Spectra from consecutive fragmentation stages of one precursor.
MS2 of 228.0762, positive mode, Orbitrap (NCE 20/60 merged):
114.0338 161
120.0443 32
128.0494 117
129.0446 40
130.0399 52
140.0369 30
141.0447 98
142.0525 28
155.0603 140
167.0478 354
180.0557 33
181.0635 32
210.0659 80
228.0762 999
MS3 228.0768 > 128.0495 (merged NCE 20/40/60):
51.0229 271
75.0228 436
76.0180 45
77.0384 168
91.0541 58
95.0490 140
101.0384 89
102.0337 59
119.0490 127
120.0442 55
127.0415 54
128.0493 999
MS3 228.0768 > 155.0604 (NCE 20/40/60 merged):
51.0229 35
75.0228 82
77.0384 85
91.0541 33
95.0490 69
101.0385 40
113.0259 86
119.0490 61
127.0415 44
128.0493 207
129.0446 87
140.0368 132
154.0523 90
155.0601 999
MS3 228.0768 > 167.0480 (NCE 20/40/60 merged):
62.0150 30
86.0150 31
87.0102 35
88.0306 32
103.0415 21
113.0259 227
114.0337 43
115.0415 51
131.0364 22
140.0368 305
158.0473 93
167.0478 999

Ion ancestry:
C12H10N3O2+ -(C2H3NO2)-> C10H7N2+
C12H10N3O2+ -(C2H5O2)-> C10H5N3+
Determine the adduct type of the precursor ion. [M+H]+
Identify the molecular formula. C12H9N3O2
Structure, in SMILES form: Cc1cc(C(=O)O)nn1-c1cccc(C#N)c1
